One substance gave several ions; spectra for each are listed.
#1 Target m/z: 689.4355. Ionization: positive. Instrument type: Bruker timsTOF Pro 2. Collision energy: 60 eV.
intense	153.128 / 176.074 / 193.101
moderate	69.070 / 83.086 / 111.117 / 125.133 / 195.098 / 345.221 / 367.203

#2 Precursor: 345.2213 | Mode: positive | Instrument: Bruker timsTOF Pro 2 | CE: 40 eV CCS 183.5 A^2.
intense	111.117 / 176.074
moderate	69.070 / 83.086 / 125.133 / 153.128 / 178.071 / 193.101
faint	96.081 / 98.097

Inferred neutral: 344.2141 from 689.4355 as [2M+H]+; 344.2140 from 345.2213 as [M+H]+
formula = C17H32N2O3S
fragments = from the [M+H]+ precursor, 176.074 C7H14NO2S+; 125.133 C9H17+; 111.117 C8H15+; 83.086 C6H11+; 69.070 C5H9+
smiles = CC1(C)CCCCC1CC(=O)NCC1CCN(S(C)(=O)=O)CC1
